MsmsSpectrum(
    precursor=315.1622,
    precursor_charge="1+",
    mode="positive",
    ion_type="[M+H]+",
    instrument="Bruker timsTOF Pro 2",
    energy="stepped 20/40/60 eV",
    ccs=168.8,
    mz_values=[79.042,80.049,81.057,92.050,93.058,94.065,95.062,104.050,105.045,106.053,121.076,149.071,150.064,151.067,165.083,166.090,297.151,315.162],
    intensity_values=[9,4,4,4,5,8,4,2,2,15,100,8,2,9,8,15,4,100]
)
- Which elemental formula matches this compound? C17H19FN4O
- SMILES: N1(C)CCN(C(=O)c2cc(N(C)C)ccn2)c2cc(F)ccc21
